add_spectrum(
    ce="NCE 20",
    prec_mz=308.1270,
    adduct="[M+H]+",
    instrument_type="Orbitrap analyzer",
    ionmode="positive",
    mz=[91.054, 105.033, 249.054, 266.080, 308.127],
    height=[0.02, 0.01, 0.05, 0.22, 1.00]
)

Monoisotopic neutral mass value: 307.1195. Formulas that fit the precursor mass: C14H17F4NO2 (+0.6 ppm), C11H21N3O5S (-1.5 ppm), C6H20Cl2FN9 (-1.8 ppm), C13H22ClNO5 (+3.5 ppm); 20 CHNOPSFCl formulas within 5 ppm. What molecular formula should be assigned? C14H17F4NO2. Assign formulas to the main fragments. 266.080 C11H12F4NO2+; 249.054 C11H9F4O2+. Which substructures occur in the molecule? amide; benzene ring. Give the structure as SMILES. CC(C)NC(=O)c1ccc(COCC(F)(F)C(F)F)cc1.
